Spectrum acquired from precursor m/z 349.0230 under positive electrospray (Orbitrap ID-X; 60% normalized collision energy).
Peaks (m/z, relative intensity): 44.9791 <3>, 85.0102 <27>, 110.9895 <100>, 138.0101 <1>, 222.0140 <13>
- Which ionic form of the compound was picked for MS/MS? [M+H]+
- Elemental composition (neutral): C16H13ClN2OS2
- Label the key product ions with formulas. 222.0140 C11H9ClNS+, 110.9895 C5H3OS+, 85.0102 C4H5S+
- Anyone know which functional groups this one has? amide; benzene ring; thiophene; thiazole; aryl chloride
- Name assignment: N-{2-[2-(4-chlorophenyl)-1,3-thiazol-4-yl]ethyl}thiophene-2-carboxamide
- What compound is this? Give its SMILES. O=C(NCCc1csc(-c2ccc(Cl)cc2)n1)c1cccs1
